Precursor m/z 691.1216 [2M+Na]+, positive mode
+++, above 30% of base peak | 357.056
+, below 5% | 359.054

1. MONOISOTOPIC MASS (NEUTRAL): 334.0655
2. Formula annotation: C15H15ClN4OS
3. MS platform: Bruker timsTOF Pro 2
4. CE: stepped 20/40/60 eV
5. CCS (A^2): 242.1
